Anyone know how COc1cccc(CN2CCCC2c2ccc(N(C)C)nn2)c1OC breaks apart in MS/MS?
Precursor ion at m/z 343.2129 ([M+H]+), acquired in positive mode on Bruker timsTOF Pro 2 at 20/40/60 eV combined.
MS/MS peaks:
Mass	77.039	91.055	121.067	123.081	124.087	135.045	136.053	151.076	164.119	176.119	191.129	220.133	274.154	343.213
INTENSITY	2	18	4	3	8	21	100	43	20	6	3	19	3	63
CCS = 181.3
